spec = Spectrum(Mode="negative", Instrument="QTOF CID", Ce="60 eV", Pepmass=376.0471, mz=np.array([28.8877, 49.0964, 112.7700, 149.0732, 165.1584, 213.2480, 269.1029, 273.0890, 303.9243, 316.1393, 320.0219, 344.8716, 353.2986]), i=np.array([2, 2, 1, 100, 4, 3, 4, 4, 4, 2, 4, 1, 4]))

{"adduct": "[M-H]-", "neutral_mass": "377.0539", "precursor_ion": "C17H16BrFN3O-", "formula": "C17H17BrFN3O", "smiles": "c1(C(=O)NC2CC2c2ccc(Br)c(F)c2)[nH]nc2c1CCCC2"}
